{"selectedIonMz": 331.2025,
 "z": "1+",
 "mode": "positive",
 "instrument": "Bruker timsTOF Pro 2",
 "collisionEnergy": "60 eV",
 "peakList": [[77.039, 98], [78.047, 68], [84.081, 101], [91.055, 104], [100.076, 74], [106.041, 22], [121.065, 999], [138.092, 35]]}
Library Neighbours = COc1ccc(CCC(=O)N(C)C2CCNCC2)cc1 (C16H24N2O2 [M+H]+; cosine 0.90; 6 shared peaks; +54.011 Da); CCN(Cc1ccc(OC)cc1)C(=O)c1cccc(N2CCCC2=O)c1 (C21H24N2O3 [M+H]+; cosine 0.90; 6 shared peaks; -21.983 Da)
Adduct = [M+H]+
Candidate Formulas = C16H27FN2O4 (-0.8 ppm), C19H26N2O3 (+2.7 ppm), C14H27ClN6O (+5.3 ppm); 25 CHNOPSFCl formulas within 10 ppm
Formula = C19H26N2O3
Fragments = 121.065 C8H9O+, 91.055 C7H7+, 84.081 C5H10N+
Smiles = COc1ccc(CC(=O)N2CCC(N3CCCCC3=O)CC2)cc1
